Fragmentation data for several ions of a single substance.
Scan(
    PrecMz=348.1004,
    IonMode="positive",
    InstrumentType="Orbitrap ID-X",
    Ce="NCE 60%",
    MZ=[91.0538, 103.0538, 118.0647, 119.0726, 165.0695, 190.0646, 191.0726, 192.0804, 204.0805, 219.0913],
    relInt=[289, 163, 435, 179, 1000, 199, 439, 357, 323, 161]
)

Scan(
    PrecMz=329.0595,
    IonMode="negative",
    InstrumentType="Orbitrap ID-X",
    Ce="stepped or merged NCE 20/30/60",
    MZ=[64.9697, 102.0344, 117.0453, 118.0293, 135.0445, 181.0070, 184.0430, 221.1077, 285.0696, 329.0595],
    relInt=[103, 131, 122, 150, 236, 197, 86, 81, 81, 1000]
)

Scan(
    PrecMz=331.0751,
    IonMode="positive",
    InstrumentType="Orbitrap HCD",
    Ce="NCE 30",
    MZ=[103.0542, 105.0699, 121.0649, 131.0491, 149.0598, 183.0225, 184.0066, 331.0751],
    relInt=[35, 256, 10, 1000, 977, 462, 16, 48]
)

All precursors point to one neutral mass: 330.0666 from 348.1004 as [M+NH4]+; 330.0668 from 329.0595 as [M-H]-; 330.0678 from 331.0751 as [M+H]+.
State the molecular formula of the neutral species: C16H14N2O4S. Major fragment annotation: from the [M+H]+ precursor, 183.0225 C7H7N2O2S+; 149.0598 C9H9O2+; 131.0491 C9H7O+; 105.0699 C8H9+; 103.0542 C8H7+. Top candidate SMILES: c1ccc(CCNS(=O)(=O)c2ccccc2C#N)cc1C(=O)O.
